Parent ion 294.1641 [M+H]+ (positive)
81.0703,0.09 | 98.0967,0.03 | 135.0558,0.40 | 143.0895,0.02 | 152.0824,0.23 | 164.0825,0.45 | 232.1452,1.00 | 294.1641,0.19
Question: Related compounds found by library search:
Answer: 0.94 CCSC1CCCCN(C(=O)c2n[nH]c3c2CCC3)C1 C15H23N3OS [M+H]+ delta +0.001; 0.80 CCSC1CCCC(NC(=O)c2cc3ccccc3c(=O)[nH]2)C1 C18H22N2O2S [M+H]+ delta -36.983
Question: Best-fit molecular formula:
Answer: C15H23N3OS
Question: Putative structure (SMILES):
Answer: [nH]1nc(C(=O)N2CCCCC(SCC)C2)cc1C1CC1
Question: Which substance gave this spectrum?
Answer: 1-(5-cyclopropyl-1H-pyrazole-3-carbonyl)-3-(ethylsulfanyl)azepane
Question: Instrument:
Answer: Bruker timsTOF Pro 2
Question: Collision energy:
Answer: 20 eV
Question: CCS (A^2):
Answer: 170.1
